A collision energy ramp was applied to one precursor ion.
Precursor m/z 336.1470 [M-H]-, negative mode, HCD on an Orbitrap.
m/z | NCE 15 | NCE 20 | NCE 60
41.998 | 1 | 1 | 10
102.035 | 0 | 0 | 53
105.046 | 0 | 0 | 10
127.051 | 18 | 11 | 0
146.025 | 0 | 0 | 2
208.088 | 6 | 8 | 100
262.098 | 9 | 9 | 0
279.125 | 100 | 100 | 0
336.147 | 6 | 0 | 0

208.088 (C13H10N3-) becomes the base peak at high energy, while 279.125 (C16H15N4O-) holds that role at low energy.
1. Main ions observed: 279.125 C16H15N4O-; 208.088 C13H10N3-; 127.051 C5H7N2O2-; 102.035 C7H4N-
2. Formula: C18H19N5O2
3. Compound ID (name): N-[4-(1H-indazol-1-yl)phenyl]-3-[(methylcarbamoyl)amino]propanamide
4. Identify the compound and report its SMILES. CNC(=O)NCCC(=O)Nc1ccc(-n2ncc3ccccc32)cc1
